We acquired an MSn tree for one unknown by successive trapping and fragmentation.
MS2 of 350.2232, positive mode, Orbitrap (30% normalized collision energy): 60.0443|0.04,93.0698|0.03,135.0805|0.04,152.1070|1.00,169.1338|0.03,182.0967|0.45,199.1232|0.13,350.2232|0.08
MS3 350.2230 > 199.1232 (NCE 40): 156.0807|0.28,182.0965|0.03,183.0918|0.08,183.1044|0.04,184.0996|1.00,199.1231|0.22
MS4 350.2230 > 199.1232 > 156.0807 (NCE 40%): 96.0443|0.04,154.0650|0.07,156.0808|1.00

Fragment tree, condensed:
C22H28N3O+ -(C9H13NO)-> C13H15N2+ -(C2H5N)-> C11H10N+
Q: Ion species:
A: [M+H]+
Q: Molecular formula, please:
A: C22H27N3O
Q: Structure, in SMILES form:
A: CC(NC(=O)CC1CC2CCC(C1)N2)c1ccc(-c2ccncc2)cc1
